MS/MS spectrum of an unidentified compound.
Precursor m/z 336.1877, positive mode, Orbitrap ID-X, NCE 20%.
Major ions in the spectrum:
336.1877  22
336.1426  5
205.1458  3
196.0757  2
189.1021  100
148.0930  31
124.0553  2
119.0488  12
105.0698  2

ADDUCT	[M+H]+
NEUTRAL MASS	335.1809
PRECURSOR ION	C18H24F2N3O+
FRAGMENTS	189.1021 C11H13N2O+, 148.0930 C7H12F2N+
FORMULA	C18H23F2N3O
RDBE	8
SMILES	O=C(NCC1Cc2ccccc2CN1)N1CCC2(CC1)CC2(F)F
